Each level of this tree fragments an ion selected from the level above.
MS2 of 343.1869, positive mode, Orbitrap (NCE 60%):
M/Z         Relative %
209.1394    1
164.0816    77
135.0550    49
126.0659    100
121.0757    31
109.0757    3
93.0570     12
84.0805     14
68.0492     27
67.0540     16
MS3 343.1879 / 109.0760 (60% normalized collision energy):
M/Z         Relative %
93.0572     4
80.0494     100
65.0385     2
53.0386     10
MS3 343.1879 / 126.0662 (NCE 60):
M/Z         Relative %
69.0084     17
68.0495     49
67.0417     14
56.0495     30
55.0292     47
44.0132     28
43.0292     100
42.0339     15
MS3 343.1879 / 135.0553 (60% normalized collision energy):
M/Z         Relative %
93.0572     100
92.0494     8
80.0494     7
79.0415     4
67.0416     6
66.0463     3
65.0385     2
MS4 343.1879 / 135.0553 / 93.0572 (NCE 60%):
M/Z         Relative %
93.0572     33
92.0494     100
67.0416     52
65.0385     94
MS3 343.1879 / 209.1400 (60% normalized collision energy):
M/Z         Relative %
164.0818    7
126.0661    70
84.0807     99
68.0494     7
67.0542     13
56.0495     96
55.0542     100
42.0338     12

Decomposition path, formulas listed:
C17H23N6O2+, minus C11H14N4O2 gives C6H9N2+
C17H23N6O2+, minus C12H15N3O gives C5H8N3O+
C17H23N6O2+, minus C10H16N4O gives C7H7N2O+, minus CNO gives C6H7N+
C17H23N6O2+, minus C7H6N2O gives C10H17N4O+
Question: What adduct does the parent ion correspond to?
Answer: [M+H]+
Question: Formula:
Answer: C17H22N6O2
Question: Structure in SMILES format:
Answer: O=C(NCc1ccncc1)N1CCC(n2nc(C3CC3)[nH]c2=O)CC1
